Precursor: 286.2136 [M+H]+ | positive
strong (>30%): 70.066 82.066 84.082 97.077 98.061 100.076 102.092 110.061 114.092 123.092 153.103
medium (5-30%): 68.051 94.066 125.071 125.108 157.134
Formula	C14H27N3O3
Fragments	102.092 C5H12NO+, 82.066 C5H8N+, 70.066 C4H8N+
Groups	amide; lactam; methoxy; tertiary amine; piperazine
Smiles	COCCN1CCN(C(C)C(=O)N(C)C(C)C)CC1=O
Instrument	Bruker timsTOF Pro 2
Collision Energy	60 eV
Ccs	169.3
